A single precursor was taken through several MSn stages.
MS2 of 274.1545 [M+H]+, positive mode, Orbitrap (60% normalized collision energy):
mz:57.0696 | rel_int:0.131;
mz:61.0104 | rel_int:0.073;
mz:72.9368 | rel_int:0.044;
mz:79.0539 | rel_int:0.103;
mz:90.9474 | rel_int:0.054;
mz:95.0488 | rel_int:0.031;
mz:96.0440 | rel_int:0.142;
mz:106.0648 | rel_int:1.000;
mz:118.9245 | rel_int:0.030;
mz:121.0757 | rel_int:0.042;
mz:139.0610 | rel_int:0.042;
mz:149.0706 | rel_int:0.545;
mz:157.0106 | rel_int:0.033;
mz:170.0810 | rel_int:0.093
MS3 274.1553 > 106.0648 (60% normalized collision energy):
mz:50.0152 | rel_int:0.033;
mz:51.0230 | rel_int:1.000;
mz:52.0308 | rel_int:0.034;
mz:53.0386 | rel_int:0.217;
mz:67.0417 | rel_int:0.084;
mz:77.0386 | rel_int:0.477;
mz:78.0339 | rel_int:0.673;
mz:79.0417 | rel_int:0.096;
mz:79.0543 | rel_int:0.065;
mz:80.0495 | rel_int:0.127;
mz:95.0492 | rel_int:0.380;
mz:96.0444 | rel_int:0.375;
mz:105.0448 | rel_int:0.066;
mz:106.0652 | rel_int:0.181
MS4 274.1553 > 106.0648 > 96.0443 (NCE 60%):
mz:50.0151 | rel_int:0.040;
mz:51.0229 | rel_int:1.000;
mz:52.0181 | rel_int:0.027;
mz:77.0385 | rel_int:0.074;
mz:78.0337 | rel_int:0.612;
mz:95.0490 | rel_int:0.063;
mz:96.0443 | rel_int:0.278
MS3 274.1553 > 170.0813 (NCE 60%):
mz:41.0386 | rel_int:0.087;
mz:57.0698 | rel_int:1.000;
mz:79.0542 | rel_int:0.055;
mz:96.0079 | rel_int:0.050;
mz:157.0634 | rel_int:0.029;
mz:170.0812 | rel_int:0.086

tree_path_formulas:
C15H20N3O2+ -(C8H12N2O2)-> C7H8N+
- Give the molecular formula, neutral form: C15H19N3O2
- Deduced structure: CCc1cccnc1NC(=O)c1cc(C(C)(C)C)on1
